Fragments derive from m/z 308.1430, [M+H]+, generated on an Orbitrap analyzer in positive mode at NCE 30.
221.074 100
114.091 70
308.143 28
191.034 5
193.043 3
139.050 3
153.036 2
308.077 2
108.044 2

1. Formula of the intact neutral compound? C15H21N3O2S
2. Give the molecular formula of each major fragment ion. 221.074 C11H13N2OS+, 193.043 C9H9N2OS+, 114.091 C6H12NO+
3. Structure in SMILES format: CCOc1ccc2nc(NCCN3CCOCC3)sc2c1
4. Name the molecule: 6-ethoxy-N-(2-morpholinoethyl)benzo[d]thiazol-2-amine
